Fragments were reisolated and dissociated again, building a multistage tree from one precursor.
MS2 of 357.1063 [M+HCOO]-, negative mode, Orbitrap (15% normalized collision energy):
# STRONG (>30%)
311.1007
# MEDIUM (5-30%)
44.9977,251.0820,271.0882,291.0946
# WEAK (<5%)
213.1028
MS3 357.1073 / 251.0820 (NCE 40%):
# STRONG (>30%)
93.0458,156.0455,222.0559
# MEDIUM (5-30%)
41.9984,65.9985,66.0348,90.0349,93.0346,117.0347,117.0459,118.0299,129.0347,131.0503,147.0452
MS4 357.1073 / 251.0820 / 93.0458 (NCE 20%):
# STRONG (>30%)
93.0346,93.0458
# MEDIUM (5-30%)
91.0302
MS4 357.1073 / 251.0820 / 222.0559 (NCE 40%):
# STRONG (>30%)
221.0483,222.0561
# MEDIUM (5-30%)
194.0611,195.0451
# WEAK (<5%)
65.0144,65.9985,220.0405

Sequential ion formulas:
C16H16F3N2O4-, minus CH5F3O2 gives C15H11N2O2-, minus C10H6O2 gives C5H5N2-
C16H16F3N2O4-, minus CH5F3O2 gives C15H11N2O2-, minus CH3N gives C14H8NO2-
- Formula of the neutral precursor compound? C15H15F3N2O2
- In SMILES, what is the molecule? N#CCCCNC(=O)C1Cc2ccccc2OC1C(F)(F)F
